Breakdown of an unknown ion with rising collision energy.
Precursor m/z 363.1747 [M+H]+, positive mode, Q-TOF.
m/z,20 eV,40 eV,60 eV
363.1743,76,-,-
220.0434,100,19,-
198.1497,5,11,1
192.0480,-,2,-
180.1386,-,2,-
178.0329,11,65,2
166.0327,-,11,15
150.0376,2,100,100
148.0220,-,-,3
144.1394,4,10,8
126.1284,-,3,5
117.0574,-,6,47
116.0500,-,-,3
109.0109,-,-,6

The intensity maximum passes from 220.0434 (C11H10NO2S+) at low energy to 150.0376 (C8H8NS+) at high energy.
Q: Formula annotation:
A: C19H26N2O3S
Q: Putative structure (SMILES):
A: CCC1(CO)CCN(C(=O)CCN2C(=O)CSc3ccccc32)CC1
